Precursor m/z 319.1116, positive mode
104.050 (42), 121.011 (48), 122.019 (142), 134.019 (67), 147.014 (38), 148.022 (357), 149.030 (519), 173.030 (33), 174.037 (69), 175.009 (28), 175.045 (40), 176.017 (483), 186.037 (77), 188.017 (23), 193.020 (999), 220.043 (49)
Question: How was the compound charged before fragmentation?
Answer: [M+H]+
Question: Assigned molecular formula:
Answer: C16H18N2O3S
Question: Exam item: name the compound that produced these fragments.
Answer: ethyl 5-[(1-methyl-2-oxopyrrolidin-3-yl)amino]-1-benzothiophene-2-carboxylate
Question: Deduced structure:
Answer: CCOC(=O)c1cc2cc(NC3CCN(C)C3=O)ccc2s1
Question: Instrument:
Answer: Bruker timsTOF Pro 2
Question: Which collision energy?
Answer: 60 eV
Question: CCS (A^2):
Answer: 180.5
